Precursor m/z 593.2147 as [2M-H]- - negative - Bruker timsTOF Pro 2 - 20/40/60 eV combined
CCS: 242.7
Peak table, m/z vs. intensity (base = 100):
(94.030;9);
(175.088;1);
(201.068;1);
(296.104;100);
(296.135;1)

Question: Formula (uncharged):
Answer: C16H15N3O3
Question: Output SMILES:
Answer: c1nc(O)ccc1C(=O)Nc1cccc(N2CCCC2=O)c1
